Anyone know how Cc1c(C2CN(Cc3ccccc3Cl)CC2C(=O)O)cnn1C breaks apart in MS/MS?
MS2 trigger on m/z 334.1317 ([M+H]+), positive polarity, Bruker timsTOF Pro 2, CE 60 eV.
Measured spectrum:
125.016/999 89.039/124 99.000/74
CCS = 176.0
